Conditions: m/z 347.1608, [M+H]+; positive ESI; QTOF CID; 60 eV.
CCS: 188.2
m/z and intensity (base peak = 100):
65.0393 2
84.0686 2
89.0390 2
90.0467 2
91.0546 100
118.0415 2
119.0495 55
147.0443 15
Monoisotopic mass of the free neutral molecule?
346.1529
Molecular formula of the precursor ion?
C18H23N2O5+
Formula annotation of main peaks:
147.0443 C9H7O2+, 119.0495 C8H7O+, 91.0546 C7H7+
Which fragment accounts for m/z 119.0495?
C8H7O+
Which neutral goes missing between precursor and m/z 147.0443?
C9H16N2O3
Which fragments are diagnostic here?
91.0546 = benzyl/tropylium
What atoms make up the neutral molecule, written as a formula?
C18H22N2O5
Degree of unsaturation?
9
Q: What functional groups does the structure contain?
carboxylic acid; amide; tertiary amine; benzene ring; piperazine
Structure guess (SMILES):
O=C(c1ccc2c(c1)COC2)N1CCN(C2(C(=O)O)CCOC2)CC1
